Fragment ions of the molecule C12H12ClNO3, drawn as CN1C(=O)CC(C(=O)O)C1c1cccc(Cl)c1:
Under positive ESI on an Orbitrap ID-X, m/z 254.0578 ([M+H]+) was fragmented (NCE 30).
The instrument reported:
strong (>30%): 58.0287 [C2H4NO+] 151.0309 [C9H8Cl+] 154.0418 [C8H9ClN+] 177.0102 [C10H6ClO+] 208.0524 [C11H11ClNO+] 236.0473 [C12H11ClNO2+]
medium (5-30%): 210.0681 [C11H13ClNO+] 254.0577 [C12H13ClNO3+]
